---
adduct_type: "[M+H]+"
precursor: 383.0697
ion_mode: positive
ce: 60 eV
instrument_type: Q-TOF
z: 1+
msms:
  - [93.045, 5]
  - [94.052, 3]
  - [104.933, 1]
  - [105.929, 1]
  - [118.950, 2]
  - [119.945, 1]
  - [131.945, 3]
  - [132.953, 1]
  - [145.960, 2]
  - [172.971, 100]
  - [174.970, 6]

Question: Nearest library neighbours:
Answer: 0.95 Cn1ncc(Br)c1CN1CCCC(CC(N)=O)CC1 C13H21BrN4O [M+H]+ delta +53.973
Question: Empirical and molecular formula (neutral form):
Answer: C13H18BrF3N4O
Question: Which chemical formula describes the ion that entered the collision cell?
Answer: C13H19BrF3N4O+
Question: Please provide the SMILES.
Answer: Cn1ncc(Br)c1CN1CCCC(C(=O)NCC(F)(F)F)C1
